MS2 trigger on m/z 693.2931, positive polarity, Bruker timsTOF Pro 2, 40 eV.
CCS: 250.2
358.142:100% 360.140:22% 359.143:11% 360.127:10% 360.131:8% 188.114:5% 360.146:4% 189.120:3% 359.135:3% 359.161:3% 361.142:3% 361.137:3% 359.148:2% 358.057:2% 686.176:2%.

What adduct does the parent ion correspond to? [2M+Na]+
Monoisotopic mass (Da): 335.1513
What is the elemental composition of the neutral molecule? C16H22ClN5O
Total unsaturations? 8
